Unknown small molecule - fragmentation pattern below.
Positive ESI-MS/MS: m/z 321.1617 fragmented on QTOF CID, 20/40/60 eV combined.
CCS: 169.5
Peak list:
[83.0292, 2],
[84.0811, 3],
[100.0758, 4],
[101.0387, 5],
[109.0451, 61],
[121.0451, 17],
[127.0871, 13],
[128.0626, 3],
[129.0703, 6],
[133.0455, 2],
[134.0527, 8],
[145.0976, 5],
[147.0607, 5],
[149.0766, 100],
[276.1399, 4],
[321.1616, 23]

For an [M+H]+ ion, the uncharged species has mass 321.1617 - 1.0073 = 320.1544 Da.
There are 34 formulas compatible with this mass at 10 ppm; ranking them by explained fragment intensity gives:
C17H21FN2O3 +2.5 ppm, 100%
C11H22FN6O2P +5.7 ppm, 96%
C15H18F2N6 -5.2 ppm, 89%
Fragment-based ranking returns C17H21FN2O3; error = +2.5 ppm, RDBE = 8.
Product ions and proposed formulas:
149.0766 C10H10F+, loss of C7H12N2O3
147.0607 C10H8F+, loss of C7H14N2O3
134.0527 C9H7F+, loss of C8H15N2O3
129.0703 C10H9+, loss of C7H13FN2O3
127.0871 C6H11N2O+, loss of C11H11FO2
121.0451 C8H6F+, loss of C9H16N2O3
109.0451 C7H6F+, loss of C10H16N2O3; fluorobenzyl
Fragment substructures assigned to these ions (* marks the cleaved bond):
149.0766 *C1(c2cccc(F)c2)CCC1
147.0607 *C1(c2cccc(F)c2)CCC1
129.0703 *c1cccc(C2(*)CCC2)c1
127.0871 *N1CCCC(*)(C(N)=O)C1
Conclusion: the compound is NC(=O)C1(O)CCCN(C(=O)C2(c3cccc(F)c3)CCC2)C1, formula C17H21FN2O3.
